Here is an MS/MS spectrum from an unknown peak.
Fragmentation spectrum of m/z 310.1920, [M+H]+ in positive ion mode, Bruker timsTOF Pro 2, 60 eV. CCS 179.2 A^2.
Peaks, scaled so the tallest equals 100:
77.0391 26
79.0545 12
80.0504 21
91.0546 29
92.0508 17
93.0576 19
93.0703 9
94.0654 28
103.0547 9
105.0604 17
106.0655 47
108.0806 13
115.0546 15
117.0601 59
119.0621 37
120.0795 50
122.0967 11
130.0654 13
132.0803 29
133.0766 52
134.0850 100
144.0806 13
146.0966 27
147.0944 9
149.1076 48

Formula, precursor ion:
C19H24N3O+
Top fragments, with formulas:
134.0850 C8H10N2+; 133.0766 C8H9N2+; 120.0795 C8H10N+
Fragment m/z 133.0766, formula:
C8H9N2+
Which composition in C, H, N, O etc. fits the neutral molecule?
C19H23N3O
Unsaturation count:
10
Annotation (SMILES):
CC1c2cccn2CCN1CC(=O)Nc1ccc2c(c1)CCC2
